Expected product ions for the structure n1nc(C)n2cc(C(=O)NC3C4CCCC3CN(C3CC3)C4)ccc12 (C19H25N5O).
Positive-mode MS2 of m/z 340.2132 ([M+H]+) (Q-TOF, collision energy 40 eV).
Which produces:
pic 112.113 / 100.0
pic 160.051 / 90.4
pic 177.077 / 42.3
pic 340.215 / 35.6
pic 107.086 / 17.5
pic 70.065 / 15.5
pic 271.150 / 7.5
